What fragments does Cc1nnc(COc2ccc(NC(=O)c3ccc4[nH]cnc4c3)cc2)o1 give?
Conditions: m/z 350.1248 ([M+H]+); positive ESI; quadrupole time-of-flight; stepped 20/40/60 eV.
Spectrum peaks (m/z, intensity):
350.126 395;
332.115 24;
253.085 92;
233.109 23;
213.103 23;
145.040 1000;
119.059 29;
117.045 295;
90.034 44
CCS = 177.2
